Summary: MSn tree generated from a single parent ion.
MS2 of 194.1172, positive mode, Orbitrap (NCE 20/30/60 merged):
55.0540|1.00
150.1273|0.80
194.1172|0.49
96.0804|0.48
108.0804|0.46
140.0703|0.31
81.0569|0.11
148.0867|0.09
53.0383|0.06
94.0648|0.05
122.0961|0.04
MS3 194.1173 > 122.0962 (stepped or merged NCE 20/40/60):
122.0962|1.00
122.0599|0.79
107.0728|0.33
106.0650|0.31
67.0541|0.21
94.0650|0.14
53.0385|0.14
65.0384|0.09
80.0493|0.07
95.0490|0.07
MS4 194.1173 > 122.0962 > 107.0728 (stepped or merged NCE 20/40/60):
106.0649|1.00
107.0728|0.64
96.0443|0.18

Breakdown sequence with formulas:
C11H16NO2+ -(C3H4O2)-> C8H12N+ -(CH3)-> C7H9N+
What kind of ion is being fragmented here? [M+H]+
Give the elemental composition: C11H15NO2
Deduced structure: Cc1cc(C(=O)O)c(C)n1CC1CC1
